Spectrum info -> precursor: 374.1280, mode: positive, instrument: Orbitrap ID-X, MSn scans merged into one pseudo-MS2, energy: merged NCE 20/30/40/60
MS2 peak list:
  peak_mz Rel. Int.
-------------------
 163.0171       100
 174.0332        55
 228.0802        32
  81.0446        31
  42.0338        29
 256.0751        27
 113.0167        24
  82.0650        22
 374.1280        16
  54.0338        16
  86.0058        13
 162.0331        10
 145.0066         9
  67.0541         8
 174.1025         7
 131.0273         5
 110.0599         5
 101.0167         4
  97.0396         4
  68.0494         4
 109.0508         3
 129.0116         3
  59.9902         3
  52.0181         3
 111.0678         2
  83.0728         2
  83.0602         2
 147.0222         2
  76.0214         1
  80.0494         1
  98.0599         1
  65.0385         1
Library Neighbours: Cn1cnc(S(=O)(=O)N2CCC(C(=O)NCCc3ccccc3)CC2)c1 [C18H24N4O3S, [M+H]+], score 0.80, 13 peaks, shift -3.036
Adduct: [M+H]+
Candidate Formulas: C17H19N5O3S (-0.4 ppm), C20H15F4N3 (+1.4 ppm), C11H25Cl2N7OS (-3.0 ppm), C19H20ClF4N (-3.5 ppm), C15H26Cl2FNO4 (-4.2 ppm); 49 CHNOPSFCl formulas within 5 ppm
Formula: C17H19N5O3S
Smiles: Cn1cnc(S(=O)(=O)N2CCC(C(=O)Nc3cccc(C#N)c3)CC2)c1
